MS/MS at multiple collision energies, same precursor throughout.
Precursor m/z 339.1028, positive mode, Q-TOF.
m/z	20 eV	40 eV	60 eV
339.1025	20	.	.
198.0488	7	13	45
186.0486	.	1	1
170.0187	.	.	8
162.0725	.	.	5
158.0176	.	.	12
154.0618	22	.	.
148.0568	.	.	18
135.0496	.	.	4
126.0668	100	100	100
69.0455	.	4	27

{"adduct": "[M+H]+", "fragments": "198.0488 C10H10ClFN+; 158.0176 C7H6ClFN+; 154.0618 C6H8N3O2+; 148.0568 C9H7FN+", "formula": "C15H16ClFN4O2", "smiles": "Cc1nn(CC(=O)N2CCCc3c(F)ccc(Cl)c32)c(=O)n1C"}
